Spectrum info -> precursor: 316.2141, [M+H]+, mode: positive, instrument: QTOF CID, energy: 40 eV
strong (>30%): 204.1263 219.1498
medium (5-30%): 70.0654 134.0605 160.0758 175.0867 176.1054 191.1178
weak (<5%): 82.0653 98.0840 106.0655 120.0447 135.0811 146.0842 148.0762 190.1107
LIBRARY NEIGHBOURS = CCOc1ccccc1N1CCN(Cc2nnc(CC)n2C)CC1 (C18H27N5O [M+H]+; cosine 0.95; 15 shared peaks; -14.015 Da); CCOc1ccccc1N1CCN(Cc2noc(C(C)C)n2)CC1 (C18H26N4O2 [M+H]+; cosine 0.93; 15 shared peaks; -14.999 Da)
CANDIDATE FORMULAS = C9H27ClFN9 (+2.0 ppm), C15H30N3O2P (-2.3 ppm), C17H25N5O (+2.9 ppm), C16H30ClN3O (-2.9 ppm), C14H29N5OS (-7.8 ppm); 10 CHNOPSFCl formulas within 10 ppm
FORMULA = C17H25N5O
FRAGMENTS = 219.1498 C13H19N2O+; 191.1178 C11H15N2O+; 175.0867 C10H11N2O+; 134.0605 C8H8NO+; 70.0654 C4H8N+
SMILES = CCOc1ccccc1N1CCN(Cc2nnc(C)n2C)CC1
